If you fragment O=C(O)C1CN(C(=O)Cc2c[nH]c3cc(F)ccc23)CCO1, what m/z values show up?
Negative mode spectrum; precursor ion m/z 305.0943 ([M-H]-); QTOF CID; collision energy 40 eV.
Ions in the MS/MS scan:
130.0499,100 [C5H8NO3-]; 146.0412,55 [C9H5FN-]; 192.0058,4; 192.0123,20; 217.0766,26
CCS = 172.8
